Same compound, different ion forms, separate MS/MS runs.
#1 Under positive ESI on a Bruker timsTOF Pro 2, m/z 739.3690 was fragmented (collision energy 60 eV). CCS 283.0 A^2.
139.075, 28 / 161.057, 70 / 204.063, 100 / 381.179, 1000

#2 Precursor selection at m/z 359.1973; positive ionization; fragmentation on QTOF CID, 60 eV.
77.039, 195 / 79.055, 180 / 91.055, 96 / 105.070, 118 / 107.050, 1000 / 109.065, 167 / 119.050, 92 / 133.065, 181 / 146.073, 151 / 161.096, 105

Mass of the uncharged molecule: 358.1899 from 739.3690 as [2M+Na]+; 358.1900 from 359.1973 as [M+H]+.
What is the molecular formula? C20H26N2O4. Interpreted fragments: from the [2M+Na]+ precursor, 381.179 C20H26N2NaO4+, 204.063 C9H11NNaO3+, 161.057 C8H10NaO2+. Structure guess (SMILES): C1CC(c2ccc(O)cc2)CCN1C(=O)NC(COC)c1ccc(C)o1.
